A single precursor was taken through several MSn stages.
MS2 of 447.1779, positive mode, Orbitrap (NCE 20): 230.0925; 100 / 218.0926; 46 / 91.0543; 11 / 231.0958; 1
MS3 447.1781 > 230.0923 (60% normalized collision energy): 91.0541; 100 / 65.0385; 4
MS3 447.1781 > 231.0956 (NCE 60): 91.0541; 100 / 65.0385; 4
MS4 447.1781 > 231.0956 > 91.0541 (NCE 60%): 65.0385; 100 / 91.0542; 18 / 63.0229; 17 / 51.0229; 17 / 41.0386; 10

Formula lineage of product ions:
C23H23N6O4+ -(C11H11N3O2)-> C12H12N3O2+
What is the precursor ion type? [M+H]+
What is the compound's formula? C23H22N6O4
Structure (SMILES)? Nc1c(Cc2c(N)n(Cc3ccccc3)c(=O)[nH]c2=O)c(=O)[nH]c(=O)n1Cc1ccccc1
